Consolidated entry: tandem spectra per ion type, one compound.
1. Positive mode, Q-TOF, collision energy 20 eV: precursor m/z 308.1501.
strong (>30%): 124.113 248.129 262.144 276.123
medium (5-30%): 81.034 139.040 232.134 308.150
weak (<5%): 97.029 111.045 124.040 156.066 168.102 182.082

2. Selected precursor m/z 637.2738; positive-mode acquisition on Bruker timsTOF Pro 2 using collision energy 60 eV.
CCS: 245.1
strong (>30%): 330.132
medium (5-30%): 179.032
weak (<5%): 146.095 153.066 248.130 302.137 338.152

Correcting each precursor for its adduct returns 307.1428 from 308.1501 as [M+H]+; 307.1423 from 637.2738 as [2M+Na]+.
What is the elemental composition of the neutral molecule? C16H21NO5
Write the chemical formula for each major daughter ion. from the [2M+Na]+ precursor, 330.132 C16H21NNaO5+
Substance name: 1-[5-(methoxymethyl)furan-2-carbonyl]-octahydro-1H-indole-2-carboxylic acid
Structure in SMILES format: COCc1ccc(C(=O)N2C(C(=O)O)CC3CCCCC32)o1
